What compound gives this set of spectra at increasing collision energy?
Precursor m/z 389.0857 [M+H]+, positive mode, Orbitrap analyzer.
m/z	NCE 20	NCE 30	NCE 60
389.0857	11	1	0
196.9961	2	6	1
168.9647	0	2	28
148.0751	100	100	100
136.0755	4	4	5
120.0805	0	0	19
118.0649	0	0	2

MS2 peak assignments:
148.0751 C9H10NO+, 120.0805 C8H10N+
Neutral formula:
C19H21BrN2O2
Elucidated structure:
CC(C)(C(=O)NCc1cc2c([nH]c1=O)CCC2)c1ccccc1Br
